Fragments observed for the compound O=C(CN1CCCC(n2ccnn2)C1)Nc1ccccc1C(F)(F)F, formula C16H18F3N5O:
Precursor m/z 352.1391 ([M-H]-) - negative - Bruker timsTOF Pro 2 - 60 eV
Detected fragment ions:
dominant (> 30 %):
68.0250	160.0378	200.0332
intermediate (5–30 %):
120.0259	140.0312	156.0329	160.0199	180.0271
CCS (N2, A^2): 178.7
